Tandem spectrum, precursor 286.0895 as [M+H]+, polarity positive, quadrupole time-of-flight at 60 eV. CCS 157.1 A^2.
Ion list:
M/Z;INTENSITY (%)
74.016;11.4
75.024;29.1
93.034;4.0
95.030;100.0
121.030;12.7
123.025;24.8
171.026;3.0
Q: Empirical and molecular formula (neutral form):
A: C13H13F2NO4
Q: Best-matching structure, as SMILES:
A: O=C(NCC1(C(=O)O)CC1)c1ccccc1OC(F)F
Q: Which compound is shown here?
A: 1-({[2-(difluoromethoxy)phenyl]formamido}methyl)cyclopropane-1-carboxylic acid
